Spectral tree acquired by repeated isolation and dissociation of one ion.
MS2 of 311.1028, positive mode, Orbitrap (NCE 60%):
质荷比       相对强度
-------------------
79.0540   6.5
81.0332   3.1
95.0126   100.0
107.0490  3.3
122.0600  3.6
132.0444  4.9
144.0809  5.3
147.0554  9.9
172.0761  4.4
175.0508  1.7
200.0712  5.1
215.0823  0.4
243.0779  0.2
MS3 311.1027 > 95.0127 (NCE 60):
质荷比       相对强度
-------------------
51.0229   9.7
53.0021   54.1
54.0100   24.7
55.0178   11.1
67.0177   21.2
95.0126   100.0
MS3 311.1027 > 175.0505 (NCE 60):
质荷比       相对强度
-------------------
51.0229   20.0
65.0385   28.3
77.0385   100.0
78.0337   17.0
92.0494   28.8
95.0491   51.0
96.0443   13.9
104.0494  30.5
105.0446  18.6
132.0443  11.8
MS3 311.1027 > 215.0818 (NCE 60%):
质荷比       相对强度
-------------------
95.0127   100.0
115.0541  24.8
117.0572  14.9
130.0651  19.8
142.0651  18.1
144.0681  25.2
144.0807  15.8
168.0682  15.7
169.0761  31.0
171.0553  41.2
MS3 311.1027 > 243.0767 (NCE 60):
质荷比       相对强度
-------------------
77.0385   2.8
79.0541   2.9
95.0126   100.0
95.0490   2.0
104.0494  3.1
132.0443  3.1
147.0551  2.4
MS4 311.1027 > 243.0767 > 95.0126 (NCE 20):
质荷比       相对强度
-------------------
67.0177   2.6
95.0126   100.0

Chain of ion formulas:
C17H15N2O4+ -(C12H12N2O2)-> C5H3O2+
C17H15N2O4+ -(C8H8O2)-> C9H7N2O2+
C17H15N2O4+ -(C5H4O2)-> C12H11N2O2+
C17H15N2O4+ -(C4H4O)-> C13H11N2O3+ -(C8H8N2O)-> C5H3O2+
Q: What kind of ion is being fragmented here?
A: [M+H]+
Q: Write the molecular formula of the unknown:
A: C17H14N2O4
Q: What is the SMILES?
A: Cc1ccc(NC(=O)c2ccco2)cc1NC(=O)c1ccco1
